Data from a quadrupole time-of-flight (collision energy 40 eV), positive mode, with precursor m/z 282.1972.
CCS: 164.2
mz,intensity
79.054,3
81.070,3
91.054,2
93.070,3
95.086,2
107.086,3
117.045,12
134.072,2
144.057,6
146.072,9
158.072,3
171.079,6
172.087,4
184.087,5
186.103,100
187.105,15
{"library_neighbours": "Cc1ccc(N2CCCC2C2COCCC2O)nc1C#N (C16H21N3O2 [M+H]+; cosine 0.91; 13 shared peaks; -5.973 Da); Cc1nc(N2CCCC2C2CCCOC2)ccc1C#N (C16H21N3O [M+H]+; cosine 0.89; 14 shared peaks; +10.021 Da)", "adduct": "[M+H-H2O]+", "neutral_mass": "299.1998", "formula": "C18H25N3O", "precursor_ion": "C18H24N3+", "fragments": "186.103 C11H12N3+, 171.079 C10H9N3+, 146.072 C8H8N3+, 144.057 C8H6N3+, 117.045 C7H5N2+", "groups": "alcohol, nitrile, pyridine, pyrrolidine", "smiles": "Cc1ccc(N2CCCC2C2CCCCC2(C)O)nc1C#N"}
